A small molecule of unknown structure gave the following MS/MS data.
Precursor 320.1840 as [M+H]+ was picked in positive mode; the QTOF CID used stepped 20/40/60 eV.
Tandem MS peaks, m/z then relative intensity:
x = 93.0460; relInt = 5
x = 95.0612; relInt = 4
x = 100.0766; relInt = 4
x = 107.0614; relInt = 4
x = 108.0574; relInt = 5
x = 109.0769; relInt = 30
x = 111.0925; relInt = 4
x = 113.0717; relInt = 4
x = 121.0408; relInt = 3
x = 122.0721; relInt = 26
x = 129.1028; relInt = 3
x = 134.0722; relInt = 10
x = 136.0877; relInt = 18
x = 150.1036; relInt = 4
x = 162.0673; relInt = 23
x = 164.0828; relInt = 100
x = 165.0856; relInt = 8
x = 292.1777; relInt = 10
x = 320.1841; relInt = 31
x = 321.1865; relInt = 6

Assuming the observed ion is [M+H]+, M is 320.1840 - 1.0073 = 319.1767 Da.
10 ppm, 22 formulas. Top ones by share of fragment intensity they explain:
C16H24F3NO2 +2.5 ppm, 70%
C14H21N7O2 +3.3 ppm, 95%
C18H25NO4 -5.1 ppm, 70%
Under C14H21N7O2, m/z 109.0769 reads as C6H9N2+; under C18H25NO4 it has no valid formula.
The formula C14H21N7O2 best accounts for the observed fragments, at +3.3 ppm and RDBE 8.
Here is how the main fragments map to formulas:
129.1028 C6H13N2O+, loss of C8H9N5O
121.0408 C6H5N2O+, loss of C8H17N5O
113.0717 C5H9N2O+, loss of C9H13N5O
111.0925 C6H11N2+, loss of C8H11N5O2
109.0769 C6H9N2+, loss of C8H13N5O2
107.0614 C6H7N2+, loss of C8H15N5O2
100.0766 C5H10NO+, loss of C9H12N6O
95.0612 C5H7N2+, loss of C9H15N5O2
93.0460 C5H5N2+, loss of C9H17N5O2
Likely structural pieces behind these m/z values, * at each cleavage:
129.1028 *N1CC(O)C(N(C)C)C1
111.0925 *C1CN(*)CC1N(C)C
109.0769 *C1CN(*)CC1N(C)C
Note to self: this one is C1(N(C)C)CN(C(=O)c2nnn(-c3ccn(C)n3)c2C)CC1O, C14H21N7O2.
Positional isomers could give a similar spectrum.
